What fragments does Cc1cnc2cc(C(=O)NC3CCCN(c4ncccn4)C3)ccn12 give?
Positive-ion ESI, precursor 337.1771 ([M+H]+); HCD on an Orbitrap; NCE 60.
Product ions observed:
strong (>30%): 131.0603 159.0552
medium (5-30%): 104.0494 108.0555 134.0712 149.0709 162.1026
weak (<5%): 176.0820
